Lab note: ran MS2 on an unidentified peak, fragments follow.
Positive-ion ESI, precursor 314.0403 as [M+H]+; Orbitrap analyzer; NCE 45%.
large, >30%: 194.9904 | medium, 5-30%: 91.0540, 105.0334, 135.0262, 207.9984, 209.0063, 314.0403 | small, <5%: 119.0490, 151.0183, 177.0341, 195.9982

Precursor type [M+H]+; M(neutral) = 314.0403 - 1.0073 = 313.0330 Da.
Accurate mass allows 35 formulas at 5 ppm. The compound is C17H12ClNOS (+0.7 ppm, 12 rings plus double bonds).
My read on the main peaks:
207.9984 C10H7ClNS+, loss of C7H6O
195.9982 C9H7ClNS+, loss of C8H6O
135.0262 C8H7S+, loss of C9H6ClNO
105.0334 C7H5O+, loss of C10H8ClNS; benzoyl
91.0540 C7H7+, loss of C10H6ClNOS
Putative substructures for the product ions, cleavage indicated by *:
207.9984 *CSc1ccnc2cc(Cl)ccc12
195.9982 *Sc1ccnc2cc(Cl)ccc12
105.0334 *C(=O)c1ccccc1
Annotation: O=C(CSc1ccnc2cc(Cl)ccc12)c1ccccc1, C17H12ClNOS
